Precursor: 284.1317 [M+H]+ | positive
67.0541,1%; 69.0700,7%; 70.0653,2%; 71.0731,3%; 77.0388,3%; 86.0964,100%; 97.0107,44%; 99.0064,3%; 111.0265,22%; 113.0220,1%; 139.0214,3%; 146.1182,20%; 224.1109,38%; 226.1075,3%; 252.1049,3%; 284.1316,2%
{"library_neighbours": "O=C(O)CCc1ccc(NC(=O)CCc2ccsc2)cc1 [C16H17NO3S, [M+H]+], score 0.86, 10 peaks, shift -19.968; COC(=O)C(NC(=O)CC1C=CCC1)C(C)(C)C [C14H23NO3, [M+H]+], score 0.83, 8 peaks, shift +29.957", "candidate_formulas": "C12H15F2N5O (-0.2 ppm), C14H21NO3S (+0.7 ppm), C7H21N7OS2 (-1.7 ppm); 21 CHNOPSFCl formulas within 10 ppm", "formula": "C14H21NO3S", "fragments": "224.1109 C12H18NOS+, 146.1182 C7H16NO2+, 111.0265 C6H7S+, 97.0107 C5H5S+, 86.0964 C5H12N+", "groups": "ester, amide, methoxy, thiophene", "smiles": "COC(=O)C(NC(=O)CCc1ccsc1)C(C)(C)C", "instrument": "Bruker timsTOF Pro 2", "collision_energy": "stepped 20/40/60 eV", "ccs": "160.1"}
